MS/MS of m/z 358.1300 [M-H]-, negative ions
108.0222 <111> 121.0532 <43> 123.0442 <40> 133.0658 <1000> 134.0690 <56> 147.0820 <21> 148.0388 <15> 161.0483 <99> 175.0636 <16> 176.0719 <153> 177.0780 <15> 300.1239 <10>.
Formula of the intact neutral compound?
C19H21NO6
Fragmentation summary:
176.0719 C10H10NO2-; 161.0483 C9H7NO2-; 133.0658 C9H9O-; 121.0532 C7H7NO-; 108.0222 C6H4O2-
Molecular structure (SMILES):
O(C)c1ccc(OC(C)C(=O)Nc2ccc(OCC(=O)O)cc2C)cc1
MS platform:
Bruker timsTOF Pro 2
Energy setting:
40 eV
CCS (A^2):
180.0
